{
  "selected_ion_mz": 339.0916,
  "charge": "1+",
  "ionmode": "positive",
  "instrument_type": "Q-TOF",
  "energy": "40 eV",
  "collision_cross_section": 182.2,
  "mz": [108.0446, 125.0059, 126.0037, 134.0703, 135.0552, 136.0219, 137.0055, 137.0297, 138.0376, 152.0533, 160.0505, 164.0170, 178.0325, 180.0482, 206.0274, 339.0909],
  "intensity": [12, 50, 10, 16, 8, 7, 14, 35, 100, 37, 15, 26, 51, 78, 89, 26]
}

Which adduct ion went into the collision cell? [M+H]+. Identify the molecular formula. C17H14N4O2S. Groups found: amide, benzene ring, furan, pyrazole, thiazole. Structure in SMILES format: Cc1ccc(-c2nc(C)c(C(=O)Nc3ccc4c[nH]nc4c3)s2)o1.
